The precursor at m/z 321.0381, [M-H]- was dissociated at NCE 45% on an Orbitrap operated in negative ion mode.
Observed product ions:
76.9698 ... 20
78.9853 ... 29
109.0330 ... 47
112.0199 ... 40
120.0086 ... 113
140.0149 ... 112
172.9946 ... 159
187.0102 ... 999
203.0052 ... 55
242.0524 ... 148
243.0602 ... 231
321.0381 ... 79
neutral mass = 322.0457
precursor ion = C11H14FN2O4S2-
fragments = 243.0602 C10H12FN2O2S-, 242.0524 C10H11FN2O2S-
formula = C11H15FN2O4S2
rdbe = 5
groups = aniline nitrogen; sulfonamide; benzene ring; pyrrolidine; aryl fluoride
smiles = CS(=O)(=O)Nc1ccc(S(=O)(=O)N2CCCC2)c(F)c1
